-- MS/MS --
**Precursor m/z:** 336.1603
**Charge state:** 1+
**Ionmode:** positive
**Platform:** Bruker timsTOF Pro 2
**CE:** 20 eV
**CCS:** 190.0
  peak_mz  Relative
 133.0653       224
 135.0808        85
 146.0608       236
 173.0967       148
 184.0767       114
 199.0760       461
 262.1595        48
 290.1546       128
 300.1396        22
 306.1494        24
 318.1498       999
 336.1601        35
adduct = [M+H]+
neutral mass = 335.1521
precursor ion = C21H22NO3+
fragments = 318.1498 C21H20NO2+, 290.1546 C20H20NO+, 262.1595 C19H20N+, 199.0760 C13H11O2+, 184.0767 C12H10NO+, 173.0967 C12H13O+, 146.0608 C9H8NO+, 133.0653 C9H9O+
neutral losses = H2O (water) to 318.1498
formula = C21H21NO3
rdbe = 12
groups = amide, alcohol, benzene ring, furan
smiles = CCc1ccc(-c2ccc(C(=O)Nc3cc(CO)ccc3C)o2)cc1
